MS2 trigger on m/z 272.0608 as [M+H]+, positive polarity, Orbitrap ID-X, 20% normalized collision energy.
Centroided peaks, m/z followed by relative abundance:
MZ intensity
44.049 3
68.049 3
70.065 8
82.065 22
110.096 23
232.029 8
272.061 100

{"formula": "C13H15Cl2NO", "smiles": "C#CCN(C)CCCOc1ccc(Cl)cc1Cl", "name": "Clorgiline"}
